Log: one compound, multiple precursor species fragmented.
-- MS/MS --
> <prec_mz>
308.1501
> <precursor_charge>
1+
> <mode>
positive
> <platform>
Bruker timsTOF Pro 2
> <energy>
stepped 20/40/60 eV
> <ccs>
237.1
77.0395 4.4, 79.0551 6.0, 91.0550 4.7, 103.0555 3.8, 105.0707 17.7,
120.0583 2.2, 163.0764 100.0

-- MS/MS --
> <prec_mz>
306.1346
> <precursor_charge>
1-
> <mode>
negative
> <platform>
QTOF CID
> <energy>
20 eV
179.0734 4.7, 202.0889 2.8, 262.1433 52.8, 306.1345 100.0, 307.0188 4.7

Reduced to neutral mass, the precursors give 307.1428 from 308.1501 as [M+H]+, 307.1419 from 306.1346 as [M-H]-.
1. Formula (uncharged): C16H21NO5
2. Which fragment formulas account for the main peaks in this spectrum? from the [M-H]- precursor, 262.1433 C15H20NO3-
3. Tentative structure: COc1c(C)cc(C(=O)N2CCOCC2CC(=O)O)cc1C
